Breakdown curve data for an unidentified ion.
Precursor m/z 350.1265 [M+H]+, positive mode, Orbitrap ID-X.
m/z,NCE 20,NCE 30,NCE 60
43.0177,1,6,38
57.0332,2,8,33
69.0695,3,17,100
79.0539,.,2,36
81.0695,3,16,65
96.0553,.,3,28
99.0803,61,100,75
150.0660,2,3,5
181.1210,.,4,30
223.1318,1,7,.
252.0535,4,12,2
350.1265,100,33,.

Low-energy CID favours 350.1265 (C17H21ClN3O3+), whereas high-energy CID favours 69.0695 (C5H9+).
1. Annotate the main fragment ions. 252.0535 C11H11ClN3O2+; 181.1210 C9H15N3O+; 99.0803 C6H11O+; 96.0553 C4H6N3+; 81.0695 C6H9+; 79.0539 C6H7+; 69.0695 C5H9+; 57.0332 C3H5O+
2. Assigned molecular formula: C17H20ClN3O3
3. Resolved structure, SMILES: O=C(COc1ccc(Cl)cc1)Nc1cnn(CC2CCOCC2)c1
